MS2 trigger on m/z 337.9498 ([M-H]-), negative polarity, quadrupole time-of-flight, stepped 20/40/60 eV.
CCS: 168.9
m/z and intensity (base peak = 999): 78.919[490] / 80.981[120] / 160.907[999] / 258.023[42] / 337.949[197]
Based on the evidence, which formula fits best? C13H10BrNO3S. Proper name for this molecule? 5-bromo-N-(2,3-dihydro-1,4-benzodioxin-6-yl)thiophene-2-carboxamide. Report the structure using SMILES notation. C(=O)(Nc1ccc2c(c1)OCCO2)c1ccc(Br)s1.
